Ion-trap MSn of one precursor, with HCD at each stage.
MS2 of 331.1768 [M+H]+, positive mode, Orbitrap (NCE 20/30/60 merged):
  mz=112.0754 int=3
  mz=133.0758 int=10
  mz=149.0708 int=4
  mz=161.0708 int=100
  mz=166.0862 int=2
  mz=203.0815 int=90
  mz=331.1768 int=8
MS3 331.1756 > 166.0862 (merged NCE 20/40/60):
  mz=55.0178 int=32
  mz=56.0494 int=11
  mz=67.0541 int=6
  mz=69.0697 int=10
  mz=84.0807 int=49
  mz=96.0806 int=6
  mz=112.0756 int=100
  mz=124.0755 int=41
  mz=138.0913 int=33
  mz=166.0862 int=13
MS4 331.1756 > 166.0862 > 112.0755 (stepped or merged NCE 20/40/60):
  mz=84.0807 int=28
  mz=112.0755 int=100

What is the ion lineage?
C17H23N4O3+ -(C8H11N3O)-> C9H12NO2+ -(C3H2O)-> C6H10NO+
formula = C17H22N4O3
smiles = Cn1c(=O)n(CCC(=O)N2CCCC(C(N)=O)C2)c2ccccc21
